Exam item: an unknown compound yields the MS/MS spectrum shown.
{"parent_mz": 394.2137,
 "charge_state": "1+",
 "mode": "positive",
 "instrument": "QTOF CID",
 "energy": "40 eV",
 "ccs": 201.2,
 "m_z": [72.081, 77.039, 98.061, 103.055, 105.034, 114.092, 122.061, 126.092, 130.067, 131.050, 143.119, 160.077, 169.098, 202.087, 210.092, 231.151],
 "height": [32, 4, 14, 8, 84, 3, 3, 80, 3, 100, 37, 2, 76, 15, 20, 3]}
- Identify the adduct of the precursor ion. [M+H]+
- Molecular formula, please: C23H27N3O3
- SMILES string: O=C(CCNC(=O)CC(NC(=O)c1ccccc1)c1ccccc1)N1CCCC1
